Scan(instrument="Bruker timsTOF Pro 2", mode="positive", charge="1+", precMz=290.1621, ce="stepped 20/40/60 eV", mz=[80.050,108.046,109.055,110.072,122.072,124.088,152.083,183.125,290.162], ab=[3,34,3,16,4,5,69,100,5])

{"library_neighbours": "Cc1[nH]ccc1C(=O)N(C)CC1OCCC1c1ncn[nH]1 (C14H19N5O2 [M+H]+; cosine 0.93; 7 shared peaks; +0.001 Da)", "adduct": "[M+H]+", "formula": "C14H19N5O2", "fragments": "183.125 C8H15N4O+; 152.083 C7H10N3O+; 124.088 C6H10N3+; 110.072 C5H8N3+; 108.046 C6H6NO+", "smiles": "Cc1c[nH]cc1C(=O)N(C)CC1OCCC1c1ncn[nH]1"}
